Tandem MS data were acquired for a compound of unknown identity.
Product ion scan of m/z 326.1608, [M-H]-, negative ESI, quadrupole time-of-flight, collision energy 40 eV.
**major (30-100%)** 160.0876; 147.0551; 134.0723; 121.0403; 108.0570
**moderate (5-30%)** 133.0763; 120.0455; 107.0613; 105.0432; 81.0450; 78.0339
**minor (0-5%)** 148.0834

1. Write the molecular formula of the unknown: C17H21N5O2
2. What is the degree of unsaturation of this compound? 10
3. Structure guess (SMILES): c1cncc(C(=O)NCC2CC(OC)CN2c2cc(C)ncn2)c1
